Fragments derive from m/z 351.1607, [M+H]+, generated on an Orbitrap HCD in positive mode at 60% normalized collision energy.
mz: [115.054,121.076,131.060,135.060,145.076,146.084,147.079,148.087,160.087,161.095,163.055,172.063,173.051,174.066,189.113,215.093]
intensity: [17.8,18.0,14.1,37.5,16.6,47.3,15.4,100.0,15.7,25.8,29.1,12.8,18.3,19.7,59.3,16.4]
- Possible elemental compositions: C23H18N4 (+0.8 ppm), C20H19FN4O (-2.5 ppm), C13H24FN4O4P (+4.3 ppm); 31 CHNOPSFCl formulas within 5 ppm
- What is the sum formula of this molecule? C20H19FN4O
- Any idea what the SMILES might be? Cc1cc(C)n(-c2ccc(NC(=O)C3CC3c3ccc(F)cc3)cn2)n1
